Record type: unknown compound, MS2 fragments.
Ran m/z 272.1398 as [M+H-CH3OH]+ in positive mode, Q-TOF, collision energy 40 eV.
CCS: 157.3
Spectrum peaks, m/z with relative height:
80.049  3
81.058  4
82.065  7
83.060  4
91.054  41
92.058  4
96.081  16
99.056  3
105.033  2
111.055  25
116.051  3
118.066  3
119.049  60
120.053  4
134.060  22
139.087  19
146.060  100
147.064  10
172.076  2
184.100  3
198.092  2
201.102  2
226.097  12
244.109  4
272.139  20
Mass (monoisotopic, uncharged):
303.1583
Composition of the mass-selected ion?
C15H18N3O2+
Major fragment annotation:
146.060 C9H8NO+; 134.060 C8H8NO+; 119.049 C8H7O+; 111.055 C5H7N2O+; 91.054 C7H7+
Give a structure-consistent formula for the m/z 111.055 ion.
C5H7N2O+
Loss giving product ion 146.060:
C6H10N2O
Diagnostic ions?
91.054 = benzyl/tropylium
Which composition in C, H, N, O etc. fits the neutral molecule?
C16H21N3O3
Index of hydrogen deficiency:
8
Does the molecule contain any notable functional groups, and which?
amide, methoxy, urea, benzene ring, piperidine
In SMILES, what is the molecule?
COCc1ccccc1C(=O)N1CCC2C(C1)NC(=O)N2C
Name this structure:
(3aR,7aS)-5-[2-(methoxymethyl)benzoyl]-1-methyl-octahydro-1H-imidazo[4,5-c]pyridin-2-one
